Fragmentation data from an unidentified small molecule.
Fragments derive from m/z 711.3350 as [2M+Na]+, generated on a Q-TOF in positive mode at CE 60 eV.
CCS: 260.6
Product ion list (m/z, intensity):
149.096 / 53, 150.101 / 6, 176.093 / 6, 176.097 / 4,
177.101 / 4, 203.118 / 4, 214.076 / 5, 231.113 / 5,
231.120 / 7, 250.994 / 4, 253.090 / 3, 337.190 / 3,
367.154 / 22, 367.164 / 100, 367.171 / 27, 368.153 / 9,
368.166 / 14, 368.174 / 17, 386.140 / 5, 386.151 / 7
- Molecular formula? C19H24N2O4
- Give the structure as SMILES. COc1c(C)cc(CN(C)C(=O)C(C)NC(=O)c2ccoc2)cc1C
